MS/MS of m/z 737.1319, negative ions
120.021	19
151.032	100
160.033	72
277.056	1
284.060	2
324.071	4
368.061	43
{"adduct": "[2M-H]-", "formula": "C16H14ClF2N3O3", "fragments": "160.033 C5H4F2N3O-, 120.021 C5H2N3O-", "smiles": "O=C(O)C1CN(C(=O)c2cnn(C(F)F)c2)CC1c1ccc(Cl)cc1", "instrument": "Bruker timsTOF Pro 2", "collision_energy": "60 eV", "ccs": "258.2"}
